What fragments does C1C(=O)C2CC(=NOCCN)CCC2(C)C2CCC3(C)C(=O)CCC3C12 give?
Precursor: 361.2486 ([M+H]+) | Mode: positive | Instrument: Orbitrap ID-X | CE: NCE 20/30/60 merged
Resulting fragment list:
44.050 28 C2H6N+
62.060 30 C2H8NO+
69.057 34 C4H7N+
93.070 20 C7H9+
105.070 30 C8H9+
108.081 19 C7H10N+
145.101 34 C11H13+
282.186 19 C19H24NO+
300.196 43 C19H26NO2+
301.204 48 C19H27NO2+
302.212 100 C19H28NO2+
361.249 59 C21H33N2O3+
